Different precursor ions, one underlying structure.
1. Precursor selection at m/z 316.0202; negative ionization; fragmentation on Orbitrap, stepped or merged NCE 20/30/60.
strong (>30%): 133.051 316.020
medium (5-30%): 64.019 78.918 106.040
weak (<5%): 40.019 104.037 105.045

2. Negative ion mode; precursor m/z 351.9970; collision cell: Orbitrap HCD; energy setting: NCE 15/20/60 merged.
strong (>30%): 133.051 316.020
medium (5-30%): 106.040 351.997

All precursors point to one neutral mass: 317.0275 from 316.0202 as [M-H]-; 317.0276 from 351.9970 as [M+Cl]-.
Formula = C13H12BrN5
Fragments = from the [M+Cl]- precursor, 316.020 C13H11BrN5-
Smiles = Cc1nnc2ccc(NCc3ccc(Br)cc3)nn12
Name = N-[(4-bromophenyl)methyl]-3-methyl-[1,2,4]triazolo[4,3-b]pyridazin-6-amine
